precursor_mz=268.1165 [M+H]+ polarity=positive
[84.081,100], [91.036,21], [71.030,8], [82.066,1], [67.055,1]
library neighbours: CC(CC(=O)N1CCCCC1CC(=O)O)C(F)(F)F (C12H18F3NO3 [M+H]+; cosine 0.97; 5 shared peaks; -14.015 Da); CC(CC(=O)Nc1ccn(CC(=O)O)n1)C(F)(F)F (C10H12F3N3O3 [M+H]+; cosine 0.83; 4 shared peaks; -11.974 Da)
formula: C11H16F3NO3
fragments: 91.036 C4H5F2+; 84.081 C5H10N+; 71.030 C4H4F+
smiles: CC(CC(=O)N1CCCCC1C(=O)O)C(F)(F)F
name: 1-(4,4,4-trifluoro-3-methylbutanoyl)piperidine-2-carboxylic acid
instrument: Bruker timsTOF Pro 2
collision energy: 60 eV
